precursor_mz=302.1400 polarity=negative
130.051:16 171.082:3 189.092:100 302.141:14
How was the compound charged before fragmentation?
[M-H]-
MONOISOTOPIC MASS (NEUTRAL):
303.1471
Formula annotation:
C17H21NO4
Putative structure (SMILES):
O=C(O)C1COCCN1C(=O)CC1CCc2ccccc2C1
Name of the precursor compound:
4-[2-(1,2,3,4-tetrahydronaphthalen-2-yl)acetyl]morpholine-3-carboxylic acid
Which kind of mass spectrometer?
Bruker timsTOF Pro 2
Which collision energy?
stepped 20/40/60 eV
CCS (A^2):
177.4
